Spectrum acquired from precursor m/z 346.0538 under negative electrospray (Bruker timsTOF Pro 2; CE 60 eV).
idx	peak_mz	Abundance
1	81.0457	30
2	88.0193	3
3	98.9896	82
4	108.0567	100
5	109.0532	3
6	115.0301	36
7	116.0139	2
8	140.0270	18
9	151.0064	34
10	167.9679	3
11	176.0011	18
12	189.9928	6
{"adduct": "[M-H]-", "neutral_mass": "347.0608", "candidate_formulas": "C10H11F2N7O3S (-0.4 ppm), C15H14ClN5OS (+0.9 ppm), C14H19FNO2PS2 (+9.2 ppm); 103 CHNOPSFCl formulas within 10 ppm", "formula": "C15H14ClN5OS", "smiles": "C=CCn1cnnc1SC(C)C(=O)Nc1ccc(C#N)c(Cl)c1"}
